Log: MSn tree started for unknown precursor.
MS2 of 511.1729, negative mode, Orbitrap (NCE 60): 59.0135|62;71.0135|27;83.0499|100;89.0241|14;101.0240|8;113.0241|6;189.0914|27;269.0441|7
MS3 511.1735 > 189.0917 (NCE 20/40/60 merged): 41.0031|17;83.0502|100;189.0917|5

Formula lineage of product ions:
C25H32ClO9- -(C13H19ClO7)-> C12H13O2-
{"adduct": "[M+Cl]-", "formula": "C25H32O9", "class": "Phenylpropanoids and polyketides > Diarylheptanoids > Linear diarylheptanoids", "smiles": "O=C(CCc1ccc(O)cc1)CC(CCc1ccc(O)cc1)OC1OC(CO)C(O)C(O)C1O", "name": "1,7-bis(4-hydroxyphenyl)-5-[(2R,3R,4S,5S,6R)-3,4,5-trihydroxy-6-(hydroxymethyl)oxan-2-yl]oxyheptan-3-one"}
